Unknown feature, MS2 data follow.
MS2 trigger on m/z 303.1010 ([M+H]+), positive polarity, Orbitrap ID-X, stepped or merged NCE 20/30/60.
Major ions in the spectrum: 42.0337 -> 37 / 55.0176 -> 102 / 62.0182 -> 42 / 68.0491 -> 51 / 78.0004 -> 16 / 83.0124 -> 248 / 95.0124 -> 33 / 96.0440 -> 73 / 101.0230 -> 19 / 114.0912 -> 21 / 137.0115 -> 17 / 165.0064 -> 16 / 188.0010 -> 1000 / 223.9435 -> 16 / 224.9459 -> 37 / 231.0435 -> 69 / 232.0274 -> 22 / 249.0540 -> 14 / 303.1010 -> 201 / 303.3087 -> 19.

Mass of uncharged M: 302.0936. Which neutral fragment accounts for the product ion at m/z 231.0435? C4H8O. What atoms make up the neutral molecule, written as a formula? C12H18N2O5S. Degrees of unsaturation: 5. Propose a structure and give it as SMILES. CCC1COCCN1C(=O)c1coc(S(=O)(=O)NC)c1.
